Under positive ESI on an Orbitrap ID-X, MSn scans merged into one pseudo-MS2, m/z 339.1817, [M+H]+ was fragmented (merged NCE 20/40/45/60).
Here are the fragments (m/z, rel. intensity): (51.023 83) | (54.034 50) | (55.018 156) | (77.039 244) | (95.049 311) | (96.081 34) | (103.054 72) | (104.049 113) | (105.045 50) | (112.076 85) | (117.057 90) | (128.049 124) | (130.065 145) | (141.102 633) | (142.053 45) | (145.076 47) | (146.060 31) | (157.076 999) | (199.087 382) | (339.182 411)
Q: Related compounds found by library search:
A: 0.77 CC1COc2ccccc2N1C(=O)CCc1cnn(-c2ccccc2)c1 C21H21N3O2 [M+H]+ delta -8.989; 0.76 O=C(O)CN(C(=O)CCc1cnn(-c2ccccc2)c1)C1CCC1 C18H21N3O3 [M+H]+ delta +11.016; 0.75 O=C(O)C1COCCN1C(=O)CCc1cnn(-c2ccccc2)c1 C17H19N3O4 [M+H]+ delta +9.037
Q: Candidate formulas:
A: C19H22N4O2 (+0.4 ppm), C12H22N10S (-1.6 ppm), C17H27N2O3P (-4.5 ppm); 21 CHNOPSFCl formulas within 5 ppm
Q: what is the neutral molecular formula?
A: C19H22N4O2
Q: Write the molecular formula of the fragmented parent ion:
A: C19H23N4O2+
Q: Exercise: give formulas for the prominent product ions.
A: 199.087 C12H11N2O+; 157.076 C10H9N2+; 141.102 C7H13N2O+
Q: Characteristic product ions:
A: 77.039 = phenyl
Q: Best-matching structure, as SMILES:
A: O=C1CC2(CCN(C(=O)CCc3cnn(-c4ccccc4)c3)C2)CN1
